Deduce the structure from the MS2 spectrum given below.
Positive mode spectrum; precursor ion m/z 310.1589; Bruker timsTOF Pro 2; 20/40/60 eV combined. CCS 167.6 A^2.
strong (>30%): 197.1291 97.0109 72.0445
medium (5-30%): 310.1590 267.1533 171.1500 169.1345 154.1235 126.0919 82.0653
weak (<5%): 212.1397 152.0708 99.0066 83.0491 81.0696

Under [M+H]+, neutral M equals 310.1589 - 1.0073 = 309.1516 Da.
Within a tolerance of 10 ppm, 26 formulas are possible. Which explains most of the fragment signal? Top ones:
C15H23N3O2S +1.7 ppm, 99%
C12H24FN3O3S -2.0 ppm, 96%
C12H21F2N3O4 +5.2 ppm, 78%
C15H20FN3O3 +8.9 ppm, 77%
best_formula=C15H23N3O2S ppm_error=+1.7 rdbe=6
Major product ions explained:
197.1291 C10H17N2O2+, loss of C5H7NS
154.1235 C9H16NO+, loss of C6H8N2OS
97.0109 C5H5S+, loss of C10H19N3O2
82.0653 C5H8N+, loss of C10H16N2O2S
72.0445 C3H6NO+, loss of C12H18N2OS
Interpreted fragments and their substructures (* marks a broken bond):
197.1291 *C(=O)N1CCC(CC(=O)N(C)C)CC1
154.1235 *CCC(CC*)CC(=O)N(C)C
97.0109 *Cc1ccsc1
82.0653 *C1CCN(*)CC1
On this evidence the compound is 4-[(dimethylcarbamoyl)methyl]-N-[(thiophen-3-yl)methyl]piperidine-1-carboxamide (C15H23N3O2S), SMILES CN(C)C(=O)CC1CCN(C(=O)NCc2ccsc2)CC1.
